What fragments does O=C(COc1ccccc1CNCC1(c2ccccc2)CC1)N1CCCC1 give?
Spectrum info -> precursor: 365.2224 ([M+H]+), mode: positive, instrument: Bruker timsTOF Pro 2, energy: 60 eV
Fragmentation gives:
70.0656 : 105 = C4H8N+
77.0387 : 51 = C6H5+
84.0811 : 865 = C5H10N+
91.0546 : 999 = C7H7+
93.0702 : 111 = C7H9+
103.0547 : 166 = C8H7+
112.0762 : 143 = C6H10NO+
116.0623 : 47 = C9H8+
121.0651 : 277 = C8H9O+
129.0697 : 31 = C10H9+
131.0856 : 45 = C10H11+
190.1222 : 35 = C12H16NO+
